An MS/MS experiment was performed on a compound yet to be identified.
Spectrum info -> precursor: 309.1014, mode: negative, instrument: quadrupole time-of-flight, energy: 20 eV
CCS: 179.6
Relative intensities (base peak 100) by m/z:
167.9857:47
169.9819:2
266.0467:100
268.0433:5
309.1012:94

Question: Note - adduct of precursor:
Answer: [M-H]-
Question: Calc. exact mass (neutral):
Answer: 310.1084
Question: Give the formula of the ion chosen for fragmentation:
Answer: C15H18ClN2O3-
Question: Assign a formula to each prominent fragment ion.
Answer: 266.0467 C12H11ClN2O3-; 167.9857 C7H3ClNO2-
Question: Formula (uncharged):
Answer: C15H19ClN2O3
Question: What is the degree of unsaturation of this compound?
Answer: 7
Question: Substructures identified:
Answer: amide, lactam, benzene ring, aryl chloride
Question: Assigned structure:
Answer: C(=O)(Nc1ccc(OC(C)C)cc1Cl)C1CCCC(=O)N1
